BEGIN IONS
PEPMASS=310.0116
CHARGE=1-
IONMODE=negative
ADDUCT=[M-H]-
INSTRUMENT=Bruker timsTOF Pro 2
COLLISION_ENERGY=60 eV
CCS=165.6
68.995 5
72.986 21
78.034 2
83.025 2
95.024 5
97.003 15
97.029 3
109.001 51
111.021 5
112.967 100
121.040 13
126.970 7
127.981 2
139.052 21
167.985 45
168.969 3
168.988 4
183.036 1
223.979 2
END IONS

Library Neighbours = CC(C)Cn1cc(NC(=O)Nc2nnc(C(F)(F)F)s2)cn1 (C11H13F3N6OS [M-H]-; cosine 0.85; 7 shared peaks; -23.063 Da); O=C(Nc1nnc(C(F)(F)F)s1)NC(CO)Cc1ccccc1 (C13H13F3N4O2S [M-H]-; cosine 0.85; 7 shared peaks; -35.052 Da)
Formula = C9H8F3N3O4S
Precursor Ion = C9H7F3N3O4S-
Groups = carboxylic acid; amide; trifluoromethyl
Smiles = O=C(O)C1CCC(C(=O)Nc2nnc(C(F)(F)F)s2)O1
